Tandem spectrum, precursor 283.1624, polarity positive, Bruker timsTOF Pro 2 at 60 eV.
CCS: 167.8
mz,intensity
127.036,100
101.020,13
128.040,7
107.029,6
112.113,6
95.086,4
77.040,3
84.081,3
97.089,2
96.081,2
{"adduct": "[M+H]+", "neutral_mass": "282.1544", "precursor_ion": "C15H21F2N2O+", "fragments": "127.036 C7H5F2+, 112.113 C7H14N+, 107.029 C7H4F+", "diagnostic_ions": "84.081 = tetrahydropyridinium (piperidine type)", "formula": "C15H20F2N2O", "rdbe": "6", "groups": "amide, primary amine, benzene ring, piperidine, aryl fluoride", "smiles": "C1CCN(C(=O)Cc2ccc(F)c(F)c2)C(CN)C1C"}
